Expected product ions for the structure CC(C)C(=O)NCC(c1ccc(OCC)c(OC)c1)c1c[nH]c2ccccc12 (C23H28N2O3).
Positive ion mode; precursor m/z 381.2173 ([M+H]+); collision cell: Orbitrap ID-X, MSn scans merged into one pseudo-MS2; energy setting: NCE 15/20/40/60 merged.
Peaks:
ProductMz	int
194.1175	100
264.1591	46
43.0543	11
134.0600	11
151.0754	10
159.0917	9
121.0648	8
165.0785	7
41.0386	6
79.0541	6
91.0542	5
229.1335	5
106.0651	5
149.0597	4
71.0491	3
132.0807	3
177.0911	2
95.0491	2
122.0600	2
166.0863	2
